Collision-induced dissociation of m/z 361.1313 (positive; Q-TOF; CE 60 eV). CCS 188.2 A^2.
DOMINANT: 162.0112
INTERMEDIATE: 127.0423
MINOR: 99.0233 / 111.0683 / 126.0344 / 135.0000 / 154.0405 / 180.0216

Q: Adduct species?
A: [M+H]+
Q: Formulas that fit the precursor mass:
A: C19H21ClN2O3 (-0.1 ppm), C12H27Cl2N4O2P (-2.3 ppm), C12H26ClFN4OS2 (+5.5 ppm), C20H24O2S2 (+6.3 ppm), C16H20F3N2O2P (+7.1 ppm); 97 CHNOPSFCl formulas within 10 ppm
Q: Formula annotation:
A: C19H21ClN2O3
Q: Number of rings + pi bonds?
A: 10
Q: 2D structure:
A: CC1CN(C(=O)c2ccc3ccc(Cl)cc3n2)CC2(CCOCC2)O1
